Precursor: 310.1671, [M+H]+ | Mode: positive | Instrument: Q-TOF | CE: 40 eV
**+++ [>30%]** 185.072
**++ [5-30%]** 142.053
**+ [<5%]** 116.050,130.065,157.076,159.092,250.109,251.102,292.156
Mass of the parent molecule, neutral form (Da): 309.1590
Precursor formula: C17H20N5O+
Major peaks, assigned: 250.109 C14H12N5+, 185.072 C11H9N2O+, 142.053 C9H6N2+
Propose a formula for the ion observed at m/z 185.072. C11H9N2O+
How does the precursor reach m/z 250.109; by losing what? C3H8O
Molecular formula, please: C17H19N5O
In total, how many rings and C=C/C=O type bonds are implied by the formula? 11
Detected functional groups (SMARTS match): amide, benzene ring, pyrazole
Which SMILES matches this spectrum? CCCn1cc(NC(=O)c2cc(C)n(-c3ccccc3)n2)cn1
